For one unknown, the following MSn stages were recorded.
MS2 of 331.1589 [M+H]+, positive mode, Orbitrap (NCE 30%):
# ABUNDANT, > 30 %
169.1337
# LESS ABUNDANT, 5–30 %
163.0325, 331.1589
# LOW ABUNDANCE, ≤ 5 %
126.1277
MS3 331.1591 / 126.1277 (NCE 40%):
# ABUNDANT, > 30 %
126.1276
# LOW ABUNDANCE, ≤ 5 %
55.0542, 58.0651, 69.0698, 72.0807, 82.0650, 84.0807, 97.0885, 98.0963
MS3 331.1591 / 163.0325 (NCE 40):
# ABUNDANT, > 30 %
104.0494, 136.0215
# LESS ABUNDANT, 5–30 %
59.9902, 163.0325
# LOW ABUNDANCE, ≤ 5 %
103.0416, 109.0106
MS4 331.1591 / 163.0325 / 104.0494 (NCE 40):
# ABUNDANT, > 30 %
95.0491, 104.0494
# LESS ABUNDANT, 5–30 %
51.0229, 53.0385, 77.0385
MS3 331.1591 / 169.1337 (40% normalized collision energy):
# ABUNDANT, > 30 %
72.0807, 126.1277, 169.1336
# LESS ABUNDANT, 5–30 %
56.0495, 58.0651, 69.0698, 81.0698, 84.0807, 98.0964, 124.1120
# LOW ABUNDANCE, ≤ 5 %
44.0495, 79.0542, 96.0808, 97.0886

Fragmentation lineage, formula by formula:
C17H23N4OS+, minus C9H7N3OS gives C8H16N+
C17H23N4OS+, minus C9H16N2O gives C8H7N2S+, minus CHNS gives C7H6N+
C17H23N4OS+, minus C8H6N2S gives C9H17N2O+
- Candidate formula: C17H22N4OS
- Assigned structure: n1c(-c2ccccc2)nsc1C(=O)NCC1CCN(CC)CC1
